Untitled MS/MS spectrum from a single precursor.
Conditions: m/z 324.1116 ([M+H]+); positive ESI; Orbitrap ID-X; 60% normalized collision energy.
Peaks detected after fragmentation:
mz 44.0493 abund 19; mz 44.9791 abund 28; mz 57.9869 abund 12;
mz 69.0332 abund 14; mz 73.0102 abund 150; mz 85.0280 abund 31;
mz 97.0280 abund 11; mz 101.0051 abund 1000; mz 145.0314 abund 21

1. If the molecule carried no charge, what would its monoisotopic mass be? 323.1039
2. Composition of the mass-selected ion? C12H22NO7S+
3. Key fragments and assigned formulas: 101.0051 C4H5OS+, 85.0280 C4H5O2+, 73.0102 C3H5S+
4. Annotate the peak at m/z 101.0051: C4H5OS+
5. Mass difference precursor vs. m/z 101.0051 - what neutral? C8H17NO6
6. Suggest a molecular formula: C12H21NO7S
7. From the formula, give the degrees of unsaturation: 3
8. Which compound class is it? Fatty Acyls
9. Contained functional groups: amide; alcohol; thioether; glycoside
10. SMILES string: CSC=CC(=O)NCCOC1OC(CO)C(O)C(O)C1O
11. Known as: Entadamide-a-beta-d-glucopyranoside
